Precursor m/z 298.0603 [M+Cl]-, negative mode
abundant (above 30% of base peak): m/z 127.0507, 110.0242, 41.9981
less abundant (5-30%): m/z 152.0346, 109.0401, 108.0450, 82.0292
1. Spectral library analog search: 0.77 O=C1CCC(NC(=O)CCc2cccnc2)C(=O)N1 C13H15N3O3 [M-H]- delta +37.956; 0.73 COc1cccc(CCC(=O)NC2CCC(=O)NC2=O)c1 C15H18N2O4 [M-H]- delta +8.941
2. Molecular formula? C12H13N3O4
3. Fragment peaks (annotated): 127.0507 C5H7N2O2-, 110.0242 C5H4NO2-, 109.0401 C5H5N2O-, 108.0450 C6H6NO-, 82.0292 C4H4NO-, 41.9981 CNO-
4. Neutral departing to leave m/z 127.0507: C7H6ClNO2
5. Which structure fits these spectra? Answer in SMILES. O=C1CCC(NC(=O)c2conc2C2CC2)C(=O)N1
6. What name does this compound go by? 3-cyclopropyl-N-(2,6-dioxopiperidin-3-yl)-1,2-oxazole-4-carboxamide
7. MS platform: Orbitrap ID-X
8. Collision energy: NCE 60
